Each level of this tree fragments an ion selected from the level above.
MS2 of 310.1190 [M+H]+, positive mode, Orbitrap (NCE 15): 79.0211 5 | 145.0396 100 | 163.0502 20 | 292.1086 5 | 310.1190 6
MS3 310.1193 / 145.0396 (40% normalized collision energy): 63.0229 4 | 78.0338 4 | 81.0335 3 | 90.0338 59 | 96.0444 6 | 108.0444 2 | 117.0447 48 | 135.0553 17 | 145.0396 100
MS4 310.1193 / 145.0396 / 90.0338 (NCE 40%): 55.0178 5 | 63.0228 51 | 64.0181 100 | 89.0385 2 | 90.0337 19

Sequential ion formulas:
C17H16N3O3+, minus C9H11NO2 gives C8H5N2O+, minus C2HNO gives C6H4N+
Formula: C17H15N3O3
Smiles: O=C(NCC(C(=O)O)c1ccccc1)c1cnn2ccccc12
